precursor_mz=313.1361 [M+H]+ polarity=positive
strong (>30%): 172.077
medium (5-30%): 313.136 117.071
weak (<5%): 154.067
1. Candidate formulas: C19H21O2P (+2.9 ppm), C18H17FN2O2 (+4.5 ppm), C11H25N2O4PS (+5.0 ppm); 41 CHNOPSFCl formulas within 10 ppm
2. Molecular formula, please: C18H17FN2O2
3. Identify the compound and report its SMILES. COc1cc(F)cc(NCc2ncc(-c3ccc(C)cc3)o2)c1
4. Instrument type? Bruker timsTOF Pro 2
5. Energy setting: 20 eV
6. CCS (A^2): 177.9
